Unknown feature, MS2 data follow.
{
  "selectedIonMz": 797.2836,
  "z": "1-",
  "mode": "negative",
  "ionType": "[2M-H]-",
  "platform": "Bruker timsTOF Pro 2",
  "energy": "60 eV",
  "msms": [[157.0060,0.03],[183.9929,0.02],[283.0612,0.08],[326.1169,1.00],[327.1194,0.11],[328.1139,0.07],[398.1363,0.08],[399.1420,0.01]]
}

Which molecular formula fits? C19H26ClNO6
Candidate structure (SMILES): COc1cc(C(=O)N(CCC(=O)O)C2CCOCC2)cc(Cl)c1OC(C)C
Which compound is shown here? 3-{1-[3-chloro-5-methoxy-4-(propan-2-yloxy)phenyl]-N-(oxan-4-yl)formamido}propanoic acid
